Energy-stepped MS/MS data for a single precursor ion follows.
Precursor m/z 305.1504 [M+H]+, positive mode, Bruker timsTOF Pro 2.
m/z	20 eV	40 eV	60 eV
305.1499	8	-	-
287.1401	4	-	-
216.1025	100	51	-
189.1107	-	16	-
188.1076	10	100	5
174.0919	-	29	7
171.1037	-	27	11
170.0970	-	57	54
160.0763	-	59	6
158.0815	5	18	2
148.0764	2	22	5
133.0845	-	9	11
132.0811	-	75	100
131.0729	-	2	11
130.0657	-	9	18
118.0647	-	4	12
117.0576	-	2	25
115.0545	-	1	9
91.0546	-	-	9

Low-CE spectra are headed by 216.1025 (C13H14NO2+); high-CE spectra are headed by 132.0811 (C9H10N+).
{"fragments": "216.1025 C13H14NO2+; 188.1076 C12H14NO+; 174.0919 C11H12NO+; 170.0970 C12H12N+; 160.0763 C10H10NO+; 158.0815 C7H12NO3+; 148.0764 C9H10NO+; 132.0811 C9H10N+", "formula": "C16H20N2O4", "smiles": "CN(CC(=O)O)C(=O)CCCN1C(=O)CCc2ccccc21"}
